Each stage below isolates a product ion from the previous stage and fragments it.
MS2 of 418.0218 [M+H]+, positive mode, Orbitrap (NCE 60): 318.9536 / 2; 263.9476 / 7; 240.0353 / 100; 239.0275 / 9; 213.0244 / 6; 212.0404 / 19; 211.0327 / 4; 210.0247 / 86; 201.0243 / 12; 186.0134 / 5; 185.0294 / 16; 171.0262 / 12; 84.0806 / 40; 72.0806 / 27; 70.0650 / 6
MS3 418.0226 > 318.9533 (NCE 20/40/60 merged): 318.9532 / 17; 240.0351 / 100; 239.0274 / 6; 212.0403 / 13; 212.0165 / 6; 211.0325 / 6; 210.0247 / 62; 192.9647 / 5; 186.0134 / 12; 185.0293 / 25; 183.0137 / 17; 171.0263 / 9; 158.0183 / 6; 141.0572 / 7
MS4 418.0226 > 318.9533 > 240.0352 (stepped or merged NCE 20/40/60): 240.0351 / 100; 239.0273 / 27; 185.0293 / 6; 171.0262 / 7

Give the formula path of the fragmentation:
C18H17BrN3O2S+ -(C5H9NO)-> C13H8BrN2OS+ -(Br)-> C13H8N2OS+
Formula: C18H16BrN3O2S
Smiles: O=C(Cn1cnc2scc(-c3ccc(Br)cc3)c2c1=O)N1CCCC1
